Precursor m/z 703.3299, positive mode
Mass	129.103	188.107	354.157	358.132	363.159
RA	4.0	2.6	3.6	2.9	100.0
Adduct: [2M+Na]+
Formula: C19H21FN4O
Precursor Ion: C38H42F2N8NaO2+
Fragments: 363.159 C19H21FN4NaO+
Smiles: Cc1cnn(CC2CCCN2C(=O)Cc2c[nH]c3cc(F)ccc23)c1
Instrument: Bruker timsTOF Pro 2
Collision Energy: 20/40/60 eV combined
Ccs: 252.3
